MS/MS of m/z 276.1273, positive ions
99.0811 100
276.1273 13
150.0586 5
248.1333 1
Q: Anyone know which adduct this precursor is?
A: [M+H]+
Q: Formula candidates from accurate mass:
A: C12H21NO4S (+3.3 ppm), C15H18ClN3 (+4.0 ppm), C12H22ClN3S (-8.3 ppm), C7H19F2N5O2S (-9.9 ppm); 16 CHNOPSFCl formulas within 10 ppm
Q: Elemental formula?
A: C12H21NO4S
Q: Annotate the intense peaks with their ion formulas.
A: 150.0586 C5H12NO2S+; 99.0811 C6H11O+
Q: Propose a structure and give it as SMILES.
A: CC1CC(C)C(C(=O)NC2(C)CCS(=O)(=O)C2)O1
Q: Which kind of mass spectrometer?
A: Bruker timsTOF Pro 2
Q: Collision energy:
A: 20 eV
Q: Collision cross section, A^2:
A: 158.9
